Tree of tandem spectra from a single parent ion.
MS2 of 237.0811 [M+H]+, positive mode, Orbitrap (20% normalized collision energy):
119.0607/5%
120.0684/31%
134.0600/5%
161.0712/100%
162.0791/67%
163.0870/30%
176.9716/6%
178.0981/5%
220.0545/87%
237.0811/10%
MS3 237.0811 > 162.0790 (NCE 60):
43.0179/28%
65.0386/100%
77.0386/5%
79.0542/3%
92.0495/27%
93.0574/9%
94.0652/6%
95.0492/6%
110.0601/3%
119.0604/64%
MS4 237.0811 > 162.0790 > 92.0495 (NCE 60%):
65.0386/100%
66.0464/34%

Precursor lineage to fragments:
C10H13N4OS+ -(CH3N2S)-> C9H10N2O+ -(C3H4NO)-> C6H6N+
Question: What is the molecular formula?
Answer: C10H12N4OS
Question: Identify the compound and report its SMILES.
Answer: CC(=O)Nc1ccc(C=NNC(N)=S)cc1
Question: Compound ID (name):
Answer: Thiacetazone
